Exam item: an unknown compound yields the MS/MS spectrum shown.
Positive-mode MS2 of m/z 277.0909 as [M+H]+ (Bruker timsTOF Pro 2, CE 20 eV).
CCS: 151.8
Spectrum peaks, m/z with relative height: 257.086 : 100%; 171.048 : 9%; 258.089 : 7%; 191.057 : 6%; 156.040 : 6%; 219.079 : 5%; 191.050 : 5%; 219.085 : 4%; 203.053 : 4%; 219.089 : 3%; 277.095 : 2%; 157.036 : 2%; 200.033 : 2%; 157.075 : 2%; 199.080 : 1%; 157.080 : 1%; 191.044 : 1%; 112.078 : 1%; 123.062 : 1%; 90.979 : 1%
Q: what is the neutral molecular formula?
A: C10H11F3N4O2
Q: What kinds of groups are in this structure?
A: pyrazole; trifluoromethyl
Q: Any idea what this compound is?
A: 5-(ethoxymethyl)-3-[1-methyl-3-(trifluoromethyl)-1H-pyrazol-4-yl]-1,2,4-oxadiazole
Q: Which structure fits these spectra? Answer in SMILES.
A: CCOCc1nc(-c2cn(C)nc2C(F)(F)F)no1
